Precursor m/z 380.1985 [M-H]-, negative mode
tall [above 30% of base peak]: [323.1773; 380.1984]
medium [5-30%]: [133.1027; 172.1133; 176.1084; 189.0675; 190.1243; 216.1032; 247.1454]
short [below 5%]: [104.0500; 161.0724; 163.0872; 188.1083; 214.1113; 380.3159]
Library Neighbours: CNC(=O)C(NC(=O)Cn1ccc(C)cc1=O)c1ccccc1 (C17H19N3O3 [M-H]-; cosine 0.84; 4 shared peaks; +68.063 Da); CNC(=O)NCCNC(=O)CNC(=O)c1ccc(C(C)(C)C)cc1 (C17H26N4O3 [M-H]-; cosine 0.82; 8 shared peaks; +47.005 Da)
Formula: C22H27N3O3
Smiles: CNC(=O)C(NC(=O)CNC(=O)c1ccc(C(C)(C)C)cc1)c1ccccc1
Instrument: Bruker timsTOF Pro 2
Collision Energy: 20/40/60 eV combined
Ccs: 204.3
